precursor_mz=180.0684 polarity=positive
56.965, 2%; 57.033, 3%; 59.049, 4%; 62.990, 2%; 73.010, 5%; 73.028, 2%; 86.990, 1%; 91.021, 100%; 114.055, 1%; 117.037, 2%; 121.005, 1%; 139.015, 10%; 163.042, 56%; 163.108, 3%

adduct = [M+H]+
neutral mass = 179.0616
formula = C6H13NO3S
neutral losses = H3N (ammonia) to 163.042
class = Amino acids, peptides, and analogues
smiles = NC(CSCCCO)C(=O)O
name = Fudosteine
instrument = Orbitrap ID-X
collision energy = 20% (normalized)
